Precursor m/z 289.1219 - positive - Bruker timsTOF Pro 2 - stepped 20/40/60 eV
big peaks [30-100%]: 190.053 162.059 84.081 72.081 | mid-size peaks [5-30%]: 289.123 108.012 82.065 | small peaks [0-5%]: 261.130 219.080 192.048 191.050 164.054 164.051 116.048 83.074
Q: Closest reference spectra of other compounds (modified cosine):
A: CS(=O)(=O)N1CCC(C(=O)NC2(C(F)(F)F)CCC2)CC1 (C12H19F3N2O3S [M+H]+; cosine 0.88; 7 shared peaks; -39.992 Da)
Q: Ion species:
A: [M+H-H2O]+
Q: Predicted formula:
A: C12H22N2O5S
Q: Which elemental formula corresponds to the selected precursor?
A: C12H21N2O4S+
Q: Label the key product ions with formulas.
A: 261.130 C11H21N2O3S+, 190.053 C7H12NO3S+, 162.059 C6H12NO2S+, 108.012 C2H6NO2S+, 84.081 C5H10N+, 82.065 C5H8N+, 72.081 C4H10N+
Q: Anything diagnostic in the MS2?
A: 84.081 = tetrahydropyridinium (piperidine type)
Q: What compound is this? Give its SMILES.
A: CC(C)N(CC(=O)O)C(=O)C1CCN(S(C)(=O)=O)CC1
Q: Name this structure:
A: 2-[1-(1-methanesulfonylpiperidin-4-yl)-N-(propan-2-yl)formamido]acetic acid
